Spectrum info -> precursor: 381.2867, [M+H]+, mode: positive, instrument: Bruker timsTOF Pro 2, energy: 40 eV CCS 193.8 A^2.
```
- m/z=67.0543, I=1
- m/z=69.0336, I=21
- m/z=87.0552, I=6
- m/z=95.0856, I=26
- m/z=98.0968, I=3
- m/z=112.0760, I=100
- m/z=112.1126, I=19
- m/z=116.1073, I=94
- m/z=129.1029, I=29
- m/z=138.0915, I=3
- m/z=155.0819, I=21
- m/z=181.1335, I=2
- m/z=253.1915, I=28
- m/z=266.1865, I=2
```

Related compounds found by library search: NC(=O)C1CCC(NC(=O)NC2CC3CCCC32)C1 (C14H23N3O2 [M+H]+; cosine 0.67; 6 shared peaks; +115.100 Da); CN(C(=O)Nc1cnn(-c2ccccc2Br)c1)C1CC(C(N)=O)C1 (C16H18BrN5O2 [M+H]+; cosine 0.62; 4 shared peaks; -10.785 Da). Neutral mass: 380.2787. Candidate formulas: C13H36N10OS (0.0 ppm), C20H36N4O3 (+1.8 ppm), C18H38F2N4S (+2.4 ppm), C15H37ClN8O (+4.0 ppm), C18H33FN8 (-4.7 ppm); 20 CHNOPSFCl formulas within 10 ppm. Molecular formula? C20H36N4O3. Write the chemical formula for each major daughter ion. 129.1029 C6H13N2O+; 116.1073 C6H14NO+; 112.0760 C6H10NO+. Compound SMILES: CC1(C)CN(C2(CNC(=O)NCCNC(=O)C3CC3)CCCCC2)CCO1.
